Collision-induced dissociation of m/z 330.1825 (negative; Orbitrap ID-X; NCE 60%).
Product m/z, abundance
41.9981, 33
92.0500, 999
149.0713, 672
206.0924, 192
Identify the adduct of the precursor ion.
[M-H]-
Neutral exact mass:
331.1896
Which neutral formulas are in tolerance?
C18H25N3O3 (+0.6 ppm), C16H27F2N3S (+1.2 ppm), C15H29ClF3NO (+2.4 ppm), C16H30NO4P (-4.4 ppm); 14 CHNOPSFCl formulas within 5 ppm
Elemental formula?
C18H25N3O3
Which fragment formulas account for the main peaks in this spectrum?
149.0713 C8H9N2O-; 92.0500 C6H6N-; 41.9981 CNO-
Structure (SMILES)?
CNC(=O)c1ccc(NC(=O)CNC(=O)CCC2CCCC2)cc1
